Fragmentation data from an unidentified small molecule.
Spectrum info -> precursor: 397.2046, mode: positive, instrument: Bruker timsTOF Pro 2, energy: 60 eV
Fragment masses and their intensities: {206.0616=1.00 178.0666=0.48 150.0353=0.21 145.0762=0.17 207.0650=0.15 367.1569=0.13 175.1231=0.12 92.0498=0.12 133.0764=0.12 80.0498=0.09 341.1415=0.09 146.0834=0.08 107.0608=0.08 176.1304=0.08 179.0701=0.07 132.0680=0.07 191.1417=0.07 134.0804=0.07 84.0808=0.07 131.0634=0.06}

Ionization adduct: [M+H]+. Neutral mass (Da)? 396.1962. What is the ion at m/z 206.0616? C11H9FNO2+. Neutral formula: C22H25FN4O2. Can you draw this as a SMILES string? O=C(NCc1ccnc(N2CCCCC2)c1)c1cc(N2CCCC2=O)ccc1F.
